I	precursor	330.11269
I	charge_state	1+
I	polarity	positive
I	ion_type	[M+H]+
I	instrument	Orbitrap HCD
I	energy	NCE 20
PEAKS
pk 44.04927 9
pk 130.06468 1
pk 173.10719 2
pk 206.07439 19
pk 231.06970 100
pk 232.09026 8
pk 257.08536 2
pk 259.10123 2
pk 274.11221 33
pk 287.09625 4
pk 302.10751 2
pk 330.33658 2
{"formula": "C14H15N7OS", "groups": "amide, benzene ring", "smiles": "CC(C(=O)Nc1nnc(CCc2ccccc2)s1)n1cnnn1"}
